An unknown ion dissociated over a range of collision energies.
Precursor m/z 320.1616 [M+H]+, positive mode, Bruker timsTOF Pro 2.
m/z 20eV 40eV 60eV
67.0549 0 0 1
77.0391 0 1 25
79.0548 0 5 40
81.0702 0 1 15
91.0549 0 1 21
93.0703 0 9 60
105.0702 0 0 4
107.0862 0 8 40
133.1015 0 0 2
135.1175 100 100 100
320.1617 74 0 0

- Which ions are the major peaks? 135.1175 C10H15+; 107.0862 C8H11+; 93.0703 C7H9+; 81.0702 C6H9+; 79.0548 C6H7+
- Candidate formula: C16H21N3O4
- Output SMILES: COc1c(C(=O)NC2C3CC4CC(C3)CC2C4)[nH]c(=O)[nH]c1=O
